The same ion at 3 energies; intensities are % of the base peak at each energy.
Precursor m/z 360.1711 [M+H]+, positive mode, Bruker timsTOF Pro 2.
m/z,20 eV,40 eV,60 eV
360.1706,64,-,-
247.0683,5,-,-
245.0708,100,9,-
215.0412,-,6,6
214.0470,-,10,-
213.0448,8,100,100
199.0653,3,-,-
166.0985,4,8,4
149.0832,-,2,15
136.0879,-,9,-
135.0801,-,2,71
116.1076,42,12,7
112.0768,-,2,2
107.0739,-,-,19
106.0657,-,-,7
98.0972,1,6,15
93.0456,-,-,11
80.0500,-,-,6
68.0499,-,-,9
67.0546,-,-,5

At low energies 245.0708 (C8H13N4O3S+) dominates the spectrum; 213.0448 (C7H9N4O2S+) does so at high energies.
Identify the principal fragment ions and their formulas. 245.0708 C8H13N4O3S+, 213.0448 C7H9N4O2S+, 149.0832 C7H9N4+, 116.1076 C6H14NO+, 98.0972 C6H12N+, 93.0456 C5H5N2+. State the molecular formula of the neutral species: C14H25N5O4S. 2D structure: N(C1CCCn2nc(COC)nc21)S(=O)(=O)N1CC(C)OC(C)C1.
